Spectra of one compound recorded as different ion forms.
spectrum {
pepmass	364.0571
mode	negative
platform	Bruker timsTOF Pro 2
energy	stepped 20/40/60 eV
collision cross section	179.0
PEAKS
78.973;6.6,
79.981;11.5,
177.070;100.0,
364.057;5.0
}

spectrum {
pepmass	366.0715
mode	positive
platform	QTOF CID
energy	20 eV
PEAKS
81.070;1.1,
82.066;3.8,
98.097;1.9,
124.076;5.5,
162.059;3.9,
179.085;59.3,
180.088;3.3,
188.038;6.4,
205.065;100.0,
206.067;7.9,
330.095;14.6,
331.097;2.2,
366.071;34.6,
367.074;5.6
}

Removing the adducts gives 365.0644 from 364.0571 as [M-H]-, 365.0642 from 366.0715 as [M+H]+.
Write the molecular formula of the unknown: C13H20ClN3O3S2
Main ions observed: from the [M-H]- precursor, 177.070 C6H13N2O2S-, 79.981 H2NO2S-, 78.973 HNO2S-
So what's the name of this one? N-[2-(5-chlorothiophen-2-yl)ethyl]-4-(sulfamoylmethyl)piperidine-1-carboxamide
Connectivity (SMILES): NS(=O)(=O)CC1CCN(C(=O)NCCc2ccc(Cl)s2)CC1
